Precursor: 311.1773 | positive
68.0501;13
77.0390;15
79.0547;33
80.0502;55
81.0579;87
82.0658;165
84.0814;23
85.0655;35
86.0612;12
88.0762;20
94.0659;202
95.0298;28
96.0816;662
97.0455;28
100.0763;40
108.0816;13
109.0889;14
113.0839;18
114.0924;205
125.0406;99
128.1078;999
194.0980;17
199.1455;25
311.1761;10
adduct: [M+H]+
formula: C16H23FN2O3
precursor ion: C16H24FN2O3+
fragments: 128.1078 C7H14NO+; 114.0924 C6H12NO+; 96.0816 C6H10N+
name: 2-(3-fluorophenoxy)-N-{[(2S,4S)-4-methoxy-1-methylpyrrolidin-2-yl]methyl}-N-methylacetamide
smiles: COC1CC(CN(C)C(=O)COc2cccc(F)c2)N(C)C1
instrument: Bruker timsTOF Pro 2
collision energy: 40 eV
ccs: 169.8
